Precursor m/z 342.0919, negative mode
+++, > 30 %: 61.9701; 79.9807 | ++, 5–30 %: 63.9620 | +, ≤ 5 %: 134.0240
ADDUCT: [M-H]-
FORMULA: C17H17N3O3S
FRAGMENTS: 79.9807 H2NO2S-; 63.9620 O2S-; 61.9701 NOS-
RDBE: 11
SMILES: COc1ccc2c(-c3ccc(CNS(N)(=O)=O)cc3)ccnc2c1
NAME: Enpp-1-IN-1
INSTRUMENT: Orbitrap ID-X
COLLISION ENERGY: NCE 60%
